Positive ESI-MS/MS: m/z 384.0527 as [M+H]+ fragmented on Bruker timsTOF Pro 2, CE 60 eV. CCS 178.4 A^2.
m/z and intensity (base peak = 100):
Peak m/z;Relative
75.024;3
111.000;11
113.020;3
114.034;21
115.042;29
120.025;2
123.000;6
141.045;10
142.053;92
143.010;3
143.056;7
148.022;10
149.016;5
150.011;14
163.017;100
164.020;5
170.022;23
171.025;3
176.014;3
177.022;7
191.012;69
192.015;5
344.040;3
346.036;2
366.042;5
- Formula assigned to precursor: C17H11ClF4N3O+
- What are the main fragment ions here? 191.012 C8H3F4O+; 170.022 C8H3F3N+; 163.017 C7H3F4+
- The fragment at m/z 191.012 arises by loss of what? C9H8ClN3
- Elemental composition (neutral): C17H10ClF4N3O
- What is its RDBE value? 12
- Structural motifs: amide, benzene ring, pyrazole, trifluoromethyl, aryl fluoride, aryl chloride
- Connectivity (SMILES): O=C(Nc1ccn(-c2ccccc2Cl)n1)c1ccc(F)cc1C(F)(F)F
- Which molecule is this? N-[1-(2-chlorophenyl)-1H-pyrazol-3-yl]-4-fluoro-2-(trifluoromethyl)benzamide
